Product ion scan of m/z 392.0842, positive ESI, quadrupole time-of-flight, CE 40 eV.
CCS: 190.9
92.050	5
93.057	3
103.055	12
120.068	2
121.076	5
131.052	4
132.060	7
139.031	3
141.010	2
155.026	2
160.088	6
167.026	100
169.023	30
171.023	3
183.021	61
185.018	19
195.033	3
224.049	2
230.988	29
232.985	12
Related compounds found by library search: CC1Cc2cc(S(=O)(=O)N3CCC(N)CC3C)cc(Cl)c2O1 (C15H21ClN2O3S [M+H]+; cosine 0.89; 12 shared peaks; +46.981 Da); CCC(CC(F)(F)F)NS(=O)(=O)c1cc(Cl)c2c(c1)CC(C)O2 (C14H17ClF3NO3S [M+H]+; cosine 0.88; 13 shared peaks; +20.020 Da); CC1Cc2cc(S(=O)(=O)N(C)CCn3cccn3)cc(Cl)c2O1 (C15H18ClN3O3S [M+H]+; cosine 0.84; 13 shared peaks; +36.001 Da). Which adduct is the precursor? [M+H]+. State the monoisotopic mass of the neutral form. 391.0757. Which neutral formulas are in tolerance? C14H21Cl2F2NO5 (+1.1 ppm), C18H18ClN3O3S (+3.0 ppm), C10H13F4N5O7 (+4.6 ppm), C8H19ClF4N5O4P (-7.7 ppm); 177 CHNOPSFCl formulas within 10 ppm. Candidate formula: C18H18ClN3O3S. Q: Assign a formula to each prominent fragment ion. 230.988 C9H8ClO3S+, 167.026 C9H8ClO+, 160.088 C9H10N3+, 121.076 C7H9N2+, 103.055 C8H7+, 93.057 C6H7N+, 92.050 C6H6N+. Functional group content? nitrile; sulfonamide; benzene ring; pyridine; aryl chloride. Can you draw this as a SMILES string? CC1Cc2cc(S(=O)(=O)N(CCC#N)Cc3ccccn3)cc(Cl)c2O1.
